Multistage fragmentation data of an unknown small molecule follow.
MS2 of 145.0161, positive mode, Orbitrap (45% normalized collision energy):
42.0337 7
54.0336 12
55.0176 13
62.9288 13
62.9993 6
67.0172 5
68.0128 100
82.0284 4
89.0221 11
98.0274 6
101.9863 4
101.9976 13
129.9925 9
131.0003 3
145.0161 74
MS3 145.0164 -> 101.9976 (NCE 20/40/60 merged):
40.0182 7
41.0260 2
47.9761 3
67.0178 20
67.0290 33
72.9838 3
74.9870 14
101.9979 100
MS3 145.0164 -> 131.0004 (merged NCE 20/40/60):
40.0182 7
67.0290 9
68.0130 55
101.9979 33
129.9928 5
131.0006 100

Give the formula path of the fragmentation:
C5H6ClN2O+ -(C2H3O)-> C3H3ClN2+
C5H6ClN2O+ -(CH2)-> C4H4ClN2O+
- Precursor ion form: [M+H]+
- Which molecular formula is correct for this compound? C5H5ClN2O
- Identity: 3-CHLORO-5-METHOXYPYRIDAZINE
- Report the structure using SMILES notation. COc1cnnc(Cl)c1
